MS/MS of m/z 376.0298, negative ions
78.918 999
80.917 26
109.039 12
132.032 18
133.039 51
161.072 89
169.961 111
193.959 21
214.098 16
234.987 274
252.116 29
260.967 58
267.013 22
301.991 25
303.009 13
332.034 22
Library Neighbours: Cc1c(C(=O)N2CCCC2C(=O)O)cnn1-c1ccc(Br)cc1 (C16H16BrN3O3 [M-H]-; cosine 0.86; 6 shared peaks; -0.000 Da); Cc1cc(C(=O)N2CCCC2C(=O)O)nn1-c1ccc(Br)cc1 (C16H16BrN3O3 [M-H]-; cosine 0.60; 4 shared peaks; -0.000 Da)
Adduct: [M-H]-
Formula: C16H16BrN3O3
Smiles: Cc1c(C(=O)N(CC(=O)O)C2CC2)cnn1-c1ccc(Br)cc1
Instrument: Bruker timsTOF Pro 2
Collision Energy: 40 eV
Ccs: 258.6
